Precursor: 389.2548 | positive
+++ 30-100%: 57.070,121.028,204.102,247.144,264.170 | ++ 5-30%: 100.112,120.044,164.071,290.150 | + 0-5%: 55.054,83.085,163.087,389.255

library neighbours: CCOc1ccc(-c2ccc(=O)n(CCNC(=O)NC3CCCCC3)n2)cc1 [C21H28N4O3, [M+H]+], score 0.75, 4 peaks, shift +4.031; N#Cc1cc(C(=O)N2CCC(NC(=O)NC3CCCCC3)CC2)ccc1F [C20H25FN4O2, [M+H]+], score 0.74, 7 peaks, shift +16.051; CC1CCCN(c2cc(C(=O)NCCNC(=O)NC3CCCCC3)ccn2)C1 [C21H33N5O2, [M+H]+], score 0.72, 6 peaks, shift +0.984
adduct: [M+H]+
candidate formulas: C21H32N4O3 (+0.2 ppm), C18H33FN4O4 (-2.7 ppm), C16H32F4N4O2 (+3.6 ppm), C20H37ClN2O3 (-4.5 ppm), C21H35ClF2N2 (+4.7 ppm); 20 CHNOPSFCl formulas within 5 ppm
formula: C21H32N4O3
precursor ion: C21H33N4O3+
diagnostic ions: 57.070 = butyl cation
groups: amide; urea; benzene ring
smiles: CC(C)(C)C(=O)Nc1ccc(C(=O)NCCNC(=O)NC2CCCCC2)cc1
name: N-(2-(3-cyclohexylureido)ethyl)-4-pivalamidobenzamide
instrument: Orbitrap ID-X
collision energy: stepped or merged NCE 15/20/60
